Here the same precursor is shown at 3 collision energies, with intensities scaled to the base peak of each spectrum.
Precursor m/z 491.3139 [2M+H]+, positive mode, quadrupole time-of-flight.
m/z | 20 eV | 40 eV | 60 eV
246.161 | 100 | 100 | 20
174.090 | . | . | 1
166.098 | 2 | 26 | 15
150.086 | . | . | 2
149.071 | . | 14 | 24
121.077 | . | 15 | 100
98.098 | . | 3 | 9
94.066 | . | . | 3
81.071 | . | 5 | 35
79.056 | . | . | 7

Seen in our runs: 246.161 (C14H20N3O+) tops the low-energy scan, 121.077 (C7H9N2+) tops the high-energy scan.
{"fragments": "246.161 C14H20N3O+; 166.098 C8H12N3O+; 149.071 C8H9N2O+; 121.077 C7H9N2+; 81.071 C6H9+", "formula": "C14H19N3O", "smiles": "O=C(NC1CC2CC2C1)C1CCc2cn[nH]c2C1"}
